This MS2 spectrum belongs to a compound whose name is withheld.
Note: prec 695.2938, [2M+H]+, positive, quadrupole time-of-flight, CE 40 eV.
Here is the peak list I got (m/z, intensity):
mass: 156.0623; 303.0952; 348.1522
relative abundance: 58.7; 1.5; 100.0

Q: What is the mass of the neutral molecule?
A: 347.1445
Q: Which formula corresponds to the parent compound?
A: C18H19F2N3O2
Q: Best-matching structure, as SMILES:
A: CN(C)C(=O)c1ccc(NC(=O)CN(C)c2ccc(F)c(F)c2)cc1
